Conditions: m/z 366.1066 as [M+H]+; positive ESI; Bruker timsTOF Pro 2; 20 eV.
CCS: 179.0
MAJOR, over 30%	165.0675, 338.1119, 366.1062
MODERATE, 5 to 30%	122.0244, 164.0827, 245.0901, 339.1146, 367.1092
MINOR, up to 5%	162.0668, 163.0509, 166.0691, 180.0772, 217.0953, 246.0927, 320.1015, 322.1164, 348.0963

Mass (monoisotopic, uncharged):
365.0987
Proposed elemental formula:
C17H14F3N3O3
Count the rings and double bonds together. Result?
11
Present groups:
amide, lactam, benzene ring, pyridine, piperazine, trifluoromethyl
Putative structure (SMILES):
O=C1NCCN(C(=O)c2ncccc2O)C1c1ccc(C(F)(F)F)cc1
